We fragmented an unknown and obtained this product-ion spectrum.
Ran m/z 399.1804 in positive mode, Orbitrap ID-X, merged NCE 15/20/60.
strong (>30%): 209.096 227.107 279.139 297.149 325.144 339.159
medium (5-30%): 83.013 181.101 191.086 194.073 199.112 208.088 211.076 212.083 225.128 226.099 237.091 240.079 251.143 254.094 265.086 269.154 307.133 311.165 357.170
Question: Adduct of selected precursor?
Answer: [M+H-H2O]+
Question: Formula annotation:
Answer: C23H28O7
Question: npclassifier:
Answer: Terpenoids > Diterpenoids
Question: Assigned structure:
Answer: O(C)C(=O)C1(C)C(=O)C=CC2(C)c3c(O)cc(C(C)C)cc3C(O)C(OC(C)=O)C12
Question: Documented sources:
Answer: Leonurus sibiricus, Chaiturus marrubiastrum
